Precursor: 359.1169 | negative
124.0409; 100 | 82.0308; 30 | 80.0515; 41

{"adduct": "[M-H]-", "formula": "C19H21ClN2O3", "fragments": "124.0409 C6H6NO2-; 82.0308 C4H4NO-; 80.0515 C5H6N-", "smiles": "Cc1cc(O)cc(=O)n1CCC(=O)NC(c1ccc(Cl)cc1)C1CC1", "instrument": "Bruker timsTOF Pro 2", "collision_energy": "60 eV", "ccs": "189.8"}
